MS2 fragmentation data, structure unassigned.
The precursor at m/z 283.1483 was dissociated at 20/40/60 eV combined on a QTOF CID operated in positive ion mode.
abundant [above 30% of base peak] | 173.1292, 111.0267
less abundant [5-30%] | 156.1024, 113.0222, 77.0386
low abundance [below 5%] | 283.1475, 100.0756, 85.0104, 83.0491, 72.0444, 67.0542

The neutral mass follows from [M+H]+ as 283.1483 - 1.0073 = 282.1410 Da.
Exam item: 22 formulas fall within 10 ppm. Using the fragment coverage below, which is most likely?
C14H22N2O2S +2.9 ppm, 97%
C11H20F2N2O4 +6.8 ppm, 92%
C16H20F2O2 -7.5 ppm, 63%
C7H19FN8OS +8.4 ppm, 92%
C9H20F2N6S -9.9 ppm, 63%
Most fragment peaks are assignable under C14H22N2O2S, so it is kept (+2.9 ppm, RDBE 5).
Sub-formulas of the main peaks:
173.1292 C8H17N2O2+, loss of C6H6S
156.1024 C8H14NO2+, loss of C6H9NS
111.0267 C6H7S+, loss of C8H16N2O2
77.0386 C6H5+, loss of C8H18N2O2S
72.0444 C3H6NO+, loss of C11H17NOS
67.0542 C5H7+, loss of C9H16N2O2S
Compound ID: N,N-dimethyl-5-({[1-(thiophen-2-yl)ethyl]amino}methyl)oxolane-2-carboxamide; molecular formula C14H22N2O2S; SMILES CC(NCC1CCC(C(=O)N(C)C)O1)c1cccs1
